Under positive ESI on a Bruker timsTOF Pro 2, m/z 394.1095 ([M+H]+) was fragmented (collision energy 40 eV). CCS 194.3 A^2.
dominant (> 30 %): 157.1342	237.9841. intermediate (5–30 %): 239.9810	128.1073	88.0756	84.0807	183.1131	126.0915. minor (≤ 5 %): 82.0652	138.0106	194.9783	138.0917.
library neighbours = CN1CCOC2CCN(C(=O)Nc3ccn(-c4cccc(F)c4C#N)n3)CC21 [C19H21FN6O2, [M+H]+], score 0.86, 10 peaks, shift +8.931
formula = C17H20ClN5O2S
fragments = 237.9841 C9H5ClN3OS+; 183.1131 C9H15N2O2+; 157.1342 C8H17N2O+; 128.1073 C7H14NO+; 126.0915 C7H12NO+; 88.0756 C4H10NO+; 84.0807 C5H10N+; 82.0652 C5H8N+
smiles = CN1CCOC2CCN(C(=O)Nc3nnc(-c4cccc(Cl)c4)s3)CC21
